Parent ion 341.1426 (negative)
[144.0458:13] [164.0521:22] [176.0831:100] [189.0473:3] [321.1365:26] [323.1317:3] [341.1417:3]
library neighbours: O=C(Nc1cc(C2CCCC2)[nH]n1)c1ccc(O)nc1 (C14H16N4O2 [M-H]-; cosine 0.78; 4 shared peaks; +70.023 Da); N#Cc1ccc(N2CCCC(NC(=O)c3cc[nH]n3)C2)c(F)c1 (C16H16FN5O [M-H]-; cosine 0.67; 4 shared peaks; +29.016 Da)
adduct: [M-H]-
formula: C18H19FN4O2
fragments: 321.1365 C18H17N4O2-; 176.0831 C9H10N3O-; 164.0521 C9H7FNO-; 144.0458 C9H6NO-
smiles: C1CCCC1c1cc(NC(=O)c2cc3c(cc2F)NC(=O)CC3)n[nH]1
instrument: Bruker timsTOF Pro 2
collision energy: 40 eV
ccs: 192.3
